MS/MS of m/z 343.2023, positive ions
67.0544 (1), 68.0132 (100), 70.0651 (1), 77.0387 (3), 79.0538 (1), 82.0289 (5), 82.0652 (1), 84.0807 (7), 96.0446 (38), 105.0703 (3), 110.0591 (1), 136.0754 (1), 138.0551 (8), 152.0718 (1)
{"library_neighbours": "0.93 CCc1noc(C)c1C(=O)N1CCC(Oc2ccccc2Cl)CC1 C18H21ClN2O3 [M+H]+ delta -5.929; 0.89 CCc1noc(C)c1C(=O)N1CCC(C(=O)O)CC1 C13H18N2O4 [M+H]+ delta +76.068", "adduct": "[M+H]+", "candidate_formulas": "C20H26N2O3 (+2.0 ppm), C18H28F2N2S (+2.6 ppm), C12H30N4O5S (+3.9 ppm), C15H26F4N2O2 (+5.8 ppm), C25H26O (-9.8 ppm); 40 CHNOPSFCl formulas within 10 ppm", "formula": "C20H26N2O3", "rdbe": "9", "groups": "amide, benzene ring, piperidine", "smiles": "C1(Oc2c(C)cccc2C)CCN(C(=O)c2c(CC)noc2C)CC1", "name": "4-(2,6-dimethylphenoxy)-1-(3-ethyl-5-methyl-1,2-oxazole-4-carbonyl)piperidine", "instrument": "Bruker timsTOF Pro 2", "collision_energy": "60 eV", "ccs": "186.4"}
